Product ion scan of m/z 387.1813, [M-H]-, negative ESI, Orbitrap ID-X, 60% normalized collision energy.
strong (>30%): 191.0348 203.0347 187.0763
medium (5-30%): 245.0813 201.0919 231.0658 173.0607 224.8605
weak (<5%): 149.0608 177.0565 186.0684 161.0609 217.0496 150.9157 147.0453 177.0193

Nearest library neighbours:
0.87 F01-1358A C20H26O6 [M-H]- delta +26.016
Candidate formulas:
C22H28O6 (0.0 ppm), C13H22F2N10O2 (-2.4 ppm), C14H31F2N4O2PS (+3.2 ppm), C11H30ClN8O3P (+4.8 ppm), C17H29ClF4N2O (-4.8 ppm); 43 CHNOPSFCl formulas within 5 ppm
Formula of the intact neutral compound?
C22H28O6
Major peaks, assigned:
245.0813 C14H13O4-, 231.0658 C13H11O4-, 201.0919 C13H13O2-, 191.0348 C10H7O4-, 187.0763 C12H11O2-
The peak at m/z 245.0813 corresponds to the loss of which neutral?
C8H14O2
Compound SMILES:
COc1c(C)c2c(c(O)c1CC=C(C)CCC=C(C)CCC(=O)O)C(=O)OC2
Name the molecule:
Mycophenolic acid IV
